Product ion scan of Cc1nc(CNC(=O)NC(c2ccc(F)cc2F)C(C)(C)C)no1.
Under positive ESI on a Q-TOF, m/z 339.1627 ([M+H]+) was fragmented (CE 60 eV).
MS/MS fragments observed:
masses: [127.0364, 101.0393, 141.0518, 121.0457, 101.0205, 107.0300, 75.0238]
heights: [100, 23, 23, 21, 4, 4, 3]
ion: ["C7H5F2+", null, null, null, null, null, null]
CCS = 177.7
